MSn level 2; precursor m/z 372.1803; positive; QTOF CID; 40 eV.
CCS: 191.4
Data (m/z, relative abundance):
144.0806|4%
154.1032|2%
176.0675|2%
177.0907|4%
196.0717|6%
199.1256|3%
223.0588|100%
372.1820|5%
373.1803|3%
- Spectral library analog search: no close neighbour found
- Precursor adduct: [M+Na]+
- Neutral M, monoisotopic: 349.1903
- Formula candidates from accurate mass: C20H23N5O (+2.3 ppm), C12H27N7O3S (+4.2 ppm), C17H29F2NO2S (+6.8 ppm), C9H25F2N7O5 (+7.3 ppm); 28 CHNOPSFCl formulas within 10 ppm
- Give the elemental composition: C20H23N5O
- Precursor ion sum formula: C20H23N5NaO+
- Fragment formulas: 223.0588 C10H8N4NaO+; 196.0717 C11H11NNaO+; 144.0806 C10H10N+
- Propose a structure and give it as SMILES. Cc1ccc(C(C)N(C)C(=O)Nc2ccn(Cc3ccccn3)n2)cc1
